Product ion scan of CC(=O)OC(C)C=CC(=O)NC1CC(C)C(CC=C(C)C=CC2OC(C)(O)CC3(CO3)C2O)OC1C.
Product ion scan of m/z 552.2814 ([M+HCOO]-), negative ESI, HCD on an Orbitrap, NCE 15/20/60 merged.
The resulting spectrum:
strong (>30%): 99.045 [C5H7O2-] 111.045 [C6H7O2-]
medium (5-30%): 44.998 [CHO2-] 59.013 [C2H3O2-] 81.034 [C5H5O-] 96.021 [C5H4O2-] 129.055 [C6H9O3-] 316.191 [C19H26NO3-] 376.213 [C21H30NO5-]
weak (<5%): 71.013 [C3H3O2-] 83.050 [C5H7O-] 89.024
